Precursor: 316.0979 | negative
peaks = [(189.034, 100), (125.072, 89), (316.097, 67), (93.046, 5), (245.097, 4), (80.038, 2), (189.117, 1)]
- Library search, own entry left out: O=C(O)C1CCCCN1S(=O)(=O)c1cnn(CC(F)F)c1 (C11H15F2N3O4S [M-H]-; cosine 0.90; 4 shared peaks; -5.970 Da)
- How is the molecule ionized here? [M-H]-
- Formulas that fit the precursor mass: C11H25FNO2PS2 (+1.1 ppm), C12H19N3O5S (+2.0 ppm), C14H16N5O2P (+3.2 ppm), C12H16FN3O6 (+9.0 ppm); 54 CHNOPSFCl formulas within 10 ppm
- Proposed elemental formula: C12H19N3O5S
- Lost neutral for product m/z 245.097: C2HNO2
- Ring/double-bond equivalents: 5
- What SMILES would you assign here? COCCn1cc(S(=O)(=O)N2CCCCC2C(=O)O)cn1
- Instrument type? Bruker timsTOF Pro 2
- CE: stepped 20/40/60 eV
- CCS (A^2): 167.4
